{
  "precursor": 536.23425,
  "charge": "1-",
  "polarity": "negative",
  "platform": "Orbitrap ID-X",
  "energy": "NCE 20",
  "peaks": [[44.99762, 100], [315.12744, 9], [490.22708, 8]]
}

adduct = [M+HCOO]-
neutral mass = 491.2355
formula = C27H33N5O2S
fragments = 490.22708 C27H32N5O2S-, 315.12744 C16H19N4OS-
neutral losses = CH2O2 (formic acid from the adduct) to 490.22708
smiles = COc1ccccc1N1CCN(c2cc(SCC(=O)NC(C)CCc3ccccc3)ncn2)CC1
name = 2-({6-[4-(2-METHOXYPHENYL)PIPERAZIN-1-YL]PYRIMIDIN-4-YL}SULFANYL)-N-(4-PHENYLBUTAN-2-YL)ACETAMIDE
